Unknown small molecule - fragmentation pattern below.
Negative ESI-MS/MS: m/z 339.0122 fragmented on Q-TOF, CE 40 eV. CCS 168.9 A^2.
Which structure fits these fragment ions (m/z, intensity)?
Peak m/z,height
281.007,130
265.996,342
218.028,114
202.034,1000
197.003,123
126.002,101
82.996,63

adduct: [M-H]-
formula: C13H12N2O5S2
smiles: S(=O)(=O)(NCC(=O)O)c1cccc(NC(=O)c2ccsc2)c1
name: 2-[3-(thiophene-3-amido)benzenesulfonamido]acetic acid
